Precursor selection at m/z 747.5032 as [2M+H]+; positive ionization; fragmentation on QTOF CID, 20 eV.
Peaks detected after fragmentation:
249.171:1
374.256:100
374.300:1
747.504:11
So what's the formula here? C20H31N5O2. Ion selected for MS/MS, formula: C40H63N10O4+. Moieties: amide; urea; piperidine; pyrazole. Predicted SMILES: O=C(NC1CCCCC1)NC1CCN(C(=O)C2CCc3[nH]ncc3C2)CC1. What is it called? 3-cyclohexyl-1-[1-(4,5,6,7-tetrahydro-1H-indazole-5-carbonyl)piperidin-4-yl]urea.
